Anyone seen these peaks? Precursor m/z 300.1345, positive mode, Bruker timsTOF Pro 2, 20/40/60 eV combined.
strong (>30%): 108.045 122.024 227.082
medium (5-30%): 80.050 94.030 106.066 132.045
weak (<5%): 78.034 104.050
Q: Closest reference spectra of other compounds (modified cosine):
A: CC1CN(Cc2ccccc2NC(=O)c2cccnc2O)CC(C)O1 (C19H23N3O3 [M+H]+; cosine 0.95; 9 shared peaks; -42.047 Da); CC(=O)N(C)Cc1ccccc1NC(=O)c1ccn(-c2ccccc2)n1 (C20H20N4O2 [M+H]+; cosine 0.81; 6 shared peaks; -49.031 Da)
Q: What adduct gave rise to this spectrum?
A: [M+H]+
Q: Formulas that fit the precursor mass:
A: C16H17N3O3 (+0.8 ppm), C14H19F2N3S (+1.5 ppm), C10H18N7O2P (+4.2 ppm); 32 CHNOPSFCl formulas within 10 ppm
Q: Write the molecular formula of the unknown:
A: C16H17N3O3
Q: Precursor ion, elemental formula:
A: C16H18N3O3+
Q: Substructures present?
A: amide, benzene ring, pyridine
Q: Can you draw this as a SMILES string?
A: O=C(C)N(C)Cc1ccccc1NC(=O)c1cccnc1O
Q: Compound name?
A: 2-hydroxy-N-{2-[(N-methylacetamido)methyl]phenyl}pyridine-3-carboxamide
